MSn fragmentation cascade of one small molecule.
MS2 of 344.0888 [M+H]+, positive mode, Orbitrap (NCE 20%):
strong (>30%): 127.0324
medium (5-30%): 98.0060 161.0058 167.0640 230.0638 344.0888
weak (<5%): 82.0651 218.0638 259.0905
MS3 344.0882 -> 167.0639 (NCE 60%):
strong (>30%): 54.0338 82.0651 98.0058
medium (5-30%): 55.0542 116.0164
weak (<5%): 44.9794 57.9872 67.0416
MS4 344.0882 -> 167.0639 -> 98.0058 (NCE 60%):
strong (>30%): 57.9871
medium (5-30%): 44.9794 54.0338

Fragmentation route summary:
C17H18N3OS2+ -(C9H7NOS)-> C8H11N2S+ -(C4H7N)-> C4H4NS+
What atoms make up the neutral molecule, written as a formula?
C17H17N3OS2
Q: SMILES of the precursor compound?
O=C(NCC1CCN1Cc1nccs1)c1csc2ccccc12
